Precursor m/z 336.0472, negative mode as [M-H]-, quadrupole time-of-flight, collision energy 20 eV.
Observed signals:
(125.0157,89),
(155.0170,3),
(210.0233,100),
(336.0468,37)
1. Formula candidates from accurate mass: C16H16ClNO3S (+1.6 ppm), C14H9F6NO2 (+2.2 ppm), C11H8FN7O5 (-7.8 ppm); 98 CHNOPSFCl formulas within 10 ppm
2. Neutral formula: C16H16ClNO3S
3. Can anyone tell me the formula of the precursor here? C16H15ClNO3S-
4. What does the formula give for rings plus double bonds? 9
5. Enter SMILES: S(C)(=O)(=O)c1ccc(CNC(=O)Cc2ccc(Cl)cc2)cc1
6. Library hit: 2-(4-chlorophenyl)-N-[(4-methanesulfonylphenyl)methyl]acetamide
